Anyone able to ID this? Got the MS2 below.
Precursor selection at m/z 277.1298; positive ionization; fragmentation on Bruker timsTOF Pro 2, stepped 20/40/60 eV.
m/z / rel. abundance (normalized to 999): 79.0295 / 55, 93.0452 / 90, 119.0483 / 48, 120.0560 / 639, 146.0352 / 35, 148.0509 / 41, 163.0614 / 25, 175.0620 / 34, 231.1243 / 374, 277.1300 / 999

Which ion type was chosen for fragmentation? [M+H]+
Molecular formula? C13H16N4O3
Give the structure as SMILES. CC(C)CC(NC(=O)c1cnc2cccnn12)C(=O)O
